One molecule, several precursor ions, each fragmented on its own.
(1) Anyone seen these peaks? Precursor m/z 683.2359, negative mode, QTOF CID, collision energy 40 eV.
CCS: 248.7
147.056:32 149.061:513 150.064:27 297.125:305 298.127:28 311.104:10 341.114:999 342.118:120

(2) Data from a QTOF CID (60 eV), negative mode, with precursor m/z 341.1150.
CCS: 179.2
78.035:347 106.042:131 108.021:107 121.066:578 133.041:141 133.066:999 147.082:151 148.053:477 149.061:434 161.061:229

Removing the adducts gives 342.1216 from 683.2359 as [2M-H]-, 342.1223 from 341.1150 as [M-H]-.
- Top-ranked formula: C18H18N2O5
- Determine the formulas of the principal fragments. from the [2M-H]- precursor, 341.114 C18H17N2O5-, 297.125 C17H17N2O3-, 149.061 C9H9O2-, 147.056 C8H7N2O-
- Best-matching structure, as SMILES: CC(C)(CNC(=O)c1cccc(C(=O)O)n1)c1ccc2c(c1)OCO2
